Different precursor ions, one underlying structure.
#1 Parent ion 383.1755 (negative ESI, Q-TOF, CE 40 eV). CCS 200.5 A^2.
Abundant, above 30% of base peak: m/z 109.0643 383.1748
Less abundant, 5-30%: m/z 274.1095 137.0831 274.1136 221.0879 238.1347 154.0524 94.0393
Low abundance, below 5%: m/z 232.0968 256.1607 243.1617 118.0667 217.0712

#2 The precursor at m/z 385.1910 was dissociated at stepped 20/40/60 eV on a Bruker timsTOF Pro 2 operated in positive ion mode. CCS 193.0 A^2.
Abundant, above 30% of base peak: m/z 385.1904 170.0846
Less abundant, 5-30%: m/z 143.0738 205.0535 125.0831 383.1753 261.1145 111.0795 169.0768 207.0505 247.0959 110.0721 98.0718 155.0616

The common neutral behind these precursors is 384.1828 from 383.1755 as [M-H]-, 384.1837 from 385.1910 as [M+H]+.
Formula: C20H25ClN6
Fragments: from the [M-H]- precursor, 274.1136 C15H17ClN3-; 274.1095 C16H12N5-; 238.1347 C15H16N3-; 137.0831 C6H9N4-; 109.0643 C5H7N3-
Smiles: CCc1nc(CN2Cc3cnn(-c4ccccc4Cl)c3CC(C)(C)C2)n[nH]1
